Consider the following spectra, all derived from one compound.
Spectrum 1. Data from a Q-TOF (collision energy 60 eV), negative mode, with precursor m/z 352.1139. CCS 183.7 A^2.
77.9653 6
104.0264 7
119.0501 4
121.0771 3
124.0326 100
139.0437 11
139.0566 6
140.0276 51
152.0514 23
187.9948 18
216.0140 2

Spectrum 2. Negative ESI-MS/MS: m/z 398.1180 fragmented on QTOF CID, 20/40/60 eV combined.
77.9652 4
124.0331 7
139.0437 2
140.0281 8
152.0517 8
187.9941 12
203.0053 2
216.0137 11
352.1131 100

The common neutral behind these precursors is 353.1212 from 352.1139 as [M-H]-, 353.1198 from 398.1180 as [M+HCOO]-.
- Based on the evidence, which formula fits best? C16H20FN3O3S
- What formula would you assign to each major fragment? from the [M+HCOO]- precursor, 352.1131 C16H19FN3O3S-, 216.0137 C8H7FNO3S-, 140.0281 C5H6N3S-, 77.9652 NO2S-
- Top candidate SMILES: COc1ccc(S(=O)(=O)NCC2CCc3nccn3C2)c(C)c1F
- Chemical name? 3-fluoro-N-({5H,6H,7H,8H-imidazo[1,2-a]pyridin-6-yl}methyl)-4-methoxy-2-methylbenzene-1-sulfonamide
